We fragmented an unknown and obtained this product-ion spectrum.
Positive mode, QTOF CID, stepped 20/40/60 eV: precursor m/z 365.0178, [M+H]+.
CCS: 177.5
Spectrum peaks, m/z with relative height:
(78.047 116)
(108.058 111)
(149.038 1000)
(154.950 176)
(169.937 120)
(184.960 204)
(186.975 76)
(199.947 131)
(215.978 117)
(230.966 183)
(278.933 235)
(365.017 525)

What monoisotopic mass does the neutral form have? 364.0092
What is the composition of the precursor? C12H18BrN2O4S+
Which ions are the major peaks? 278.933 C8H8BrO4S+; 199.947 C7H5BrO2+; 184.960 C7H6BrO+; 169.937 C6H3BrO+; 154.950 C6H4Br+
Which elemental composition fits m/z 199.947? C7H5BrO2+
Identify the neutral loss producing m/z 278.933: C4H10N2
What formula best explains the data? C12H17BrN2O4S
Rings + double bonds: 5
Substructure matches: methoxy, primary amine, sulfonamide, benzene ring, pyrrolidine, aryl bromide
Putative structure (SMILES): COc1cc(OC)c(S(=O)(=O)N2CCC(N)C2)cc1Br
